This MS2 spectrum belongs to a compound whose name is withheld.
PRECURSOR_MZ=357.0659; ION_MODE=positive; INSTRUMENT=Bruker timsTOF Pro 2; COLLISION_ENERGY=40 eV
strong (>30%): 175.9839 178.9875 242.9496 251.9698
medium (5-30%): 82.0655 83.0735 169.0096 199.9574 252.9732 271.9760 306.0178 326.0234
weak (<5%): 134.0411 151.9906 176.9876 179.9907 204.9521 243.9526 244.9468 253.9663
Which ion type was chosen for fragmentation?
[M+H]+
What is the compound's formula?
C13H16ClF3N2O2S
Any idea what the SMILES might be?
CNC1CCN(S(=O)(=O)c2c(Cl)cccc2C(F)(F)F)CC1
